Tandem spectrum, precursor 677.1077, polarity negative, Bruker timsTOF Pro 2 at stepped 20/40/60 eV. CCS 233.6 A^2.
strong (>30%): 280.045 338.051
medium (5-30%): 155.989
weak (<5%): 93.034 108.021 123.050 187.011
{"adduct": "[2M-H]-", "formula": "C15H14FNO5S", "fragments": "338.051 C15H13FNO5S-; 280.045 C13H11FNO3S-; 93.034 C6H5O-", "groups": "carboxylic acid; aniline nitrogen; sulfonamide; benzene ring; aryl fluoride", "smiles": "Cc1ccc(F)c(NS(=O)(=O)c2ccc(OCC(=O)O)cc2)c1"}
